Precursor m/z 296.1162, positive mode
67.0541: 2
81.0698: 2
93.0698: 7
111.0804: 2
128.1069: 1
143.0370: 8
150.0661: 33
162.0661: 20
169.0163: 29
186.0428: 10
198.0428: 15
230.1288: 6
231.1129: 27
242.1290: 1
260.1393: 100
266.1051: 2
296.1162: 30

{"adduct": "[M+H]+", "formula": "C14H18ClN3O2", "fragments": "260.1393 C14H18N3O2+, 231.1129 C13H15N2O2+, 169.0163 C7H6ClN2O+, 162.0661 C8H8N3O+, 150.0661 C7H8N3O+", "neutral_losses": "ClH (hydrogen chloride) to 260.1393", "rdbe": "7", "groups": "urea; pyridine; aryl chloride", "smiles": "Cc1c(Cl)cncc1NC(=O)N1CCC12CCOCC2", "instrument": "Orbitrap ID-X", "collision_energy": "15% (normalized)"}
